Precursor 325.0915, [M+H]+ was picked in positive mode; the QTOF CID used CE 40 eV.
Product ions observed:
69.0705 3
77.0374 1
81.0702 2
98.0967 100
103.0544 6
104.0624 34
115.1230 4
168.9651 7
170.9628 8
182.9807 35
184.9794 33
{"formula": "C15H21BrN2O", "smiles": "CC1CC(N)CCN1C(=O)CCc1ccccc1Br", "name": "1-(4-amino-2-methylpiperidin-1-yl)-3-(2-bromophenyl)propan-1-one"}
